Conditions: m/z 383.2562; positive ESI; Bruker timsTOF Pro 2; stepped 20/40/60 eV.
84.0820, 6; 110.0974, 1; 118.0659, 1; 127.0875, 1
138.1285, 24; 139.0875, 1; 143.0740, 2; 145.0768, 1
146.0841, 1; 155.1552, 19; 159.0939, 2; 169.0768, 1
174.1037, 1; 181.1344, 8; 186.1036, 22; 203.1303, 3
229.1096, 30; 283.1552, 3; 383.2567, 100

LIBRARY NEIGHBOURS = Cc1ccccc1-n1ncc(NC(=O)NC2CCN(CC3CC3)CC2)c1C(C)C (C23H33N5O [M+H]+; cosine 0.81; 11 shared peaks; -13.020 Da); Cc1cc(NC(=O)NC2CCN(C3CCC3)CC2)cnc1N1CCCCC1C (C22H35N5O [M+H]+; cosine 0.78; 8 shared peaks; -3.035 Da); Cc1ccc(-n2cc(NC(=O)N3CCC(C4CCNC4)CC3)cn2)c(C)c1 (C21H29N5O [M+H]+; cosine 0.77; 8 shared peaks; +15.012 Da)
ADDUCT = [M+H]+
CANDIDATE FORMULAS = C21H30N6O (+2.1 ppm), C17H35FN2O6 (+2.6 ppm), C17H38N2O5S (-3.2 ppm), C13H34N8O3S (+3.8 ppm), C25H34O3 (-4.9 ppm); 36 CHNOPSFCl formulas within 10 ppm
FORMULA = C21H30N6O
PRECURSOR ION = C21H31N6O+
FRAGMENTS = 229.1096 C12H13N4O+; 186.1036 C11H12N3+; 181.1344 C10H17N2O+; 155.1552 C9H19N2+; 138.1285 C9H16N+
DIAGNOSTIC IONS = 84.0820 = tetrahydropyridinium (piperidine type)
GROUPS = tertiary amine, urea, pyridine, piperidine, pyrazole
SMILES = Cc1cc(C)n(-c2ccc(CNC(=O)NC3CCN(CC4CC4)CC3)cn2)n1
NAME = 1-[1-(cyclopropylmethyl)piperidin-4-yl]-3-{[6-(3,5-dimethyl-1H-pyrazol-1-yl)pyridin-3-yl]methyl}urea
